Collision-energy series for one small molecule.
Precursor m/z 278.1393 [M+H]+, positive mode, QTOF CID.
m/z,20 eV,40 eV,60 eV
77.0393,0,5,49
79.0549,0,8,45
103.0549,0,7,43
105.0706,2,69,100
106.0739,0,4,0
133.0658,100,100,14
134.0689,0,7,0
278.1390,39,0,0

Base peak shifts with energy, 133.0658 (C9H9O+) first, then 105.0706 (C8H9+) at the top of the ramp.
Question: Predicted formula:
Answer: C15H19NO4
Question: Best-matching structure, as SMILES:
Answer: OC1(C(=O)O)CCN(C(=O)c2ccc(C)cc2C)CC1
Question: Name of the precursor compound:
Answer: 1-(2,4-dimethylbenzoyl)-4-hydroxypiperidine-4-carboxylic acid
